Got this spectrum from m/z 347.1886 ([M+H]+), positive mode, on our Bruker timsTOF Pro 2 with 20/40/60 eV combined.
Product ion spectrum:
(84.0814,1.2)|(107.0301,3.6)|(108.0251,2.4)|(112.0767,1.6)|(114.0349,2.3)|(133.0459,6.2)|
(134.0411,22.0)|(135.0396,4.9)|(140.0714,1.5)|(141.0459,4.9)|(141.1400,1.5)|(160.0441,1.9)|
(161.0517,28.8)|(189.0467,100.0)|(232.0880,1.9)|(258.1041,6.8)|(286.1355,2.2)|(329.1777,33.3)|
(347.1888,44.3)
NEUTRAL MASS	346.1805
FORMULA	C18H23FN4O2
SMILES	CC(C)(O)CN1CCN(C(=O)c2ccc(-n3cccn3)c(F)c2)CC1
